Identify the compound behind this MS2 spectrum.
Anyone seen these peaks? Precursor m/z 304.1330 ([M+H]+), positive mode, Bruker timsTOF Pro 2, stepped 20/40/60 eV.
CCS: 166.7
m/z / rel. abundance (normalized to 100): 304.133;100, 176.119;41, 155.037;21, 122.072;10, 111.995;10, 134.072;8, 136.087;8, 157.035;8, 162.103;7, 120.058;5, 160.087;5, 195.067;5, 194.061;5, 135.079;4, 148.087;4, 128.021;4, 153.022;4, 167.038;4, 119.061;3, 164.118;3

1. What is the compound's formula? C15H18ClN5
2. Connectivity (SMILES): Clc1ccc(N2CCCC(c3nncn3C3CC3)C2)nc1
